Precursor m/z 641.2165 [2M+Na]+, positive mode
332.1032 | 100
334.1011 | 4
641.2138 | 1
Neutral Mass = 309.1132
Formula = C16H20ClNO3
Instrument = Bruker timsTOF Pro 2
Collision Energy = 20 eV
Ccs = 262.2
